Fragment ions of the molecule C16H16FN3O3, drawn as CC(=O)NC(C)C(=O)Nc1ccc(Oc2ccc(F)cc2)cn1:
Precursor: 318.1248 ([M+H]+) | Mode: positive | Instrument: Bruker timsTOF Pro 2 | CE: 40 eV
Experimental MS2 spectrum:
m/z | Intensity | assignment
---: | ---: | ---:
205.078 | 100 | C11H10FN2O+
188.051 | 19 | C11H7FNO+
229.078 | 14 | C13H10FN2O+
94.054 | 8 | 
133.046 | 4 | 
231.093 | 4 | C13H12FN2O+
259.090 | 3 | C14H12FN2O2+
Ion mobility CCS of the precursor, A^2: 176.6
